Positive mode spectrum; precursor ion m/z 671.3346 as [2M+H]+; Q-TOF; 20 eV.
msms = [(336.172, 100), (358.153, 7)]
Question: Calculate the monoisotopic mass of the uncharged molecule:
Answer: 335.1634
Question: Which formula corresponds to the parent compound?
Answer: C20H21N3O2
Question: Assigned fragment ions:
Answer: 336.172 C20H22N3O2+
Question: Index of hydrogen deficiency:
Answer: 12
